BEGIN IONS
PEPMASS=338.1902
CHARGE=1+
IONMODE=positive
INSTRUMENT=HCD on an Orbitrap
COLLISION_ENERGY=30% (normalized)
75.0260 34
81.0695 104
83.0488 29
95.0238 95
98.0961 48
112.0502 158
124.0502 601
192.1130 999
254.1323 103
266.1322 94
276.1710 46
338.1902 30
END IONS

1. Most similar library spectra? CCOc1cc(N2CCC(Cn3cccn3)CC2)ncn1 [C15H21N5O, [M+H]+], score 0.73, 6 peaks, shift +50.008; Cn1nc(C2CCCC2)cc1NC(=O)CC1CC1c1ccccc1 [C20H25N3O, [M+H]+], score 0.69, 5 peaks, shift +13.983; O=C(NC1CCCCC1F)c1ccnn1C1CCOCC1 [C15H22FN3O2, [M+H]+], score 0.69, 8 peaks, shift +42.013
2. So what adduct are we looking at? [M+H]+
3. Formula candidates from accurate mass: C25H23N (-0.4 ppm), C17H27N3O2S (+1.6 ppm), C15H29FNO4P (+3.3 ppm), C14H26ClF2N5 (-4.6 ppm); 16 CHNOPSFCl formulas within 5 ppm
4. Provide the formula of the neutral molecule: C17H27N3O2S
5. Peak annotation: 276.1710 C15H22N3O2+; 266.1322 C13H20N3OS+; 254.1323 C12H20N3OS+; 192.1130 C10H14N3O+; 124.0502 C5H6N3O+; 98.0961 C6H12N+; 95.0238 C4H3N2O+; 81.0695 C6H9+
6. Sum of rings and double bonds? 6
7. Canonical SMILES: CCSC1CCCCN(C(=O)c2ccn(C3CCOCC3)n2)C1
